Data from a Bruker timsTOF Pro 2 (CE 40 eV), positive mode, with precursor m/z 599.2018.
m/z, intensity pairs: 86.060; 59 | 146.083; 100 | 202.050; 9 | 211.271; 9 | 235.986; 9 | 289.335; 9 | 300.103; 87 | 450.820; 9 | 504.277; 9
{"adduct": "[2M+H]+", "formula": "C14H15F2NO4", "fragments": "202.050 C11H8NO3+, 146.083 C6H12NO3+, 86.060 C4H8NO+", "groups": "carboxylic acid; amide; benzene ring; morpholine; aryl fluoride", "smiles": "Fc1ccc(CC(=O)N2CCOCC2CC(=O)O)cc1F"}
